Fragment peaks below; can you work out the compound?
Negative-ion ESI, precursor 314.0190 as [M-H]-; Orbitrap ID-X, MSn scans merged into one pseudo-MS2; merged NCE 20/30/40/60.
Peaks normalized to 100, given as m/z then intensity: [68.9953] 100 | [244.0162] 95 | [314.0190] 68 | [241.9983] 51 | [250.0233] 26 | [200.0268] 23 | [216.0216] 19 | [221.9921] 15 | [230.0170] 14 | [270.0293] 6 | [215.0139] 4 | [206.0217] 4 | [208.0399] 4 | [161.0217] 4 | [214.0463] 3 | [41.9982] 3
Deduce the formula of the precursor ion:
C14H8ClF3NO2-
Which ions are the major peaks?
244.0162 C13H7ClNO2-, 241.9983 C11H4ClF3N-, 68.9953 CF3-
Give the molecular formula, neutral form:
C14H9ClF3NO2
What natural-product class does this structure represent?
Alkaloids / Tryptophan alkaloids
Anyone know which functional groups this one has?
carbamate; benzene ring; trifluoromethyl; aryl chloride; alkyne
Propose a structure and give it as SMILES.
O=C1Nc2ccc(Cl)cc2C(C#CC2CC2)(C(F)(F)F)O1
Assigned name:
efavirenz
State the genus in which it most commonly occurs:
Stachybotrys
